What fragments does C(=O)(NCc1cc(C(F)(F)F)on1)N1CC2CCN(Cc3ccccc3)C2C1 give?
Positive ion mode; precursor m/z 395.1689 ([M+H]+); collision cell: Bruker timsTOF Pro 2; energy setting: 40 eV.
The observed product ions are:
91.055=100 "C7H7+"
125.071=2 "C6H9N2O+"
186.128=2
187.087=2
203.155=7
229.134=42
395.168=2 "C19H22F3N4O2+"
